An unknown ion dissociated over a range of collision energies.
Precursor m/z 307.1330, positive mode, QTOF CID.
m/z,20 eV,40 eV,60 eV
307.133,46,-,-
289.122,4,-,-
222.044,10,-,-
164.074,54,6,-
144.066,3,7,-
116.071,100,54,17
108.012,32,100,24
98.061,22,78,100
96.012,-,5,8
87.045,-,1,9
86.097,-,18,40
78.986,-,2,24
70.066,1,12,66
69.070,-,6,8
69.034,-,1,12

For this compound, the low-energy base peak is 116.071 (C5H10NO2+) and the high-energy base peak is 98.061 (C5H8NO+).
{"adduct": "[M+H]+", "fragments": "164.074 C6H14NO2S+; 116.071 C5H10NO2+; 108.012 C2H6NO2S+; 98.061 C5H8NO+; 86.097 C5H12N+; 78.986 CH3O2S+; 70.066 C4H8N+; 69.034 C4H5O+", "formula": "C12H22N2O5S", "smiles": "C1CN(C(=O)C(NS(C)(=O)=O)C(C)CC)CC1C(=O)O", "name": "1-(2-methanesulfonamido-3-methylpentanoyl)pyrrolidine-3-carboxylic acid"}
